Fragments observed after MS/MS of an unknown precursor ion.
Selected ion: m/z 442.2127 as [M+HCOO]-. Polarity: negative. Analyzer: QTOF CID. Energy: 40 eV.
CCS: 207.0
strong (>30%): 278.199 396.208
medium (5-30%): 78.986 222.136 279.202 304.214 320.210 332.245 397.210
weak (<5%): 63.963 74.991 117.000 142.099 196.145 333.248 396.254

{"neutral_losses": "CH2O2 (formic acid from the adduct) to 396.208", "formula": "C18H31N5O3S", "smiles": "C1CN(Cc2cnn(C(C)(C)C)c2)CCN1CC(=O)NC1CCS(=O)(=O)C1"}
